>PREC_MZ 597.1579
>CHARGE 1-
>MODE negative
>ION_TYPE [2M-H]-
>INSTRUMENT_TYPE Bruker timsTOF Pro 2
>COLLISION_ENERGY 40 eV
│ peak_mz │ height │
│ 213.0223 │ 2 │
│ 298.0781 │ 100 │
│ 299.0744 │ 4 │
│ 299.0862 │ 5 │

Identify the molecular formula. C13H17NO5S
What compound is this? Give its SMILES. C=CC(C)NS(=O)(=O)c1ccc(OC)c(CC(=O)O)c1
